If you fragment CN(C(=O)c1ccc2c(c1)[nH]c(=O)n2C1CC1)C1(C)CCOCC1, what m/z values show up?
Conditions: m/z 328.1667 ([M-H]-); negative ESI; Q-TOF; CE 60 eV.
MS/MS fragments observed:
117.0468 12 C7H5N2-
131.0248 8 C7H3N2O-
132.0313 11 C7H4N2O-
144.0327 46 C8H4N2O-
145.0403 85 C8H5N2O-
145.0533 24 C9H7NO-
172.0499 9 C9H6N3O-
172.0642 37 C10H8N2O-
172.0714 8
174.0657 19 C9H8N3O-
189.0544 100
202.0628 28 C10H8N3O2-
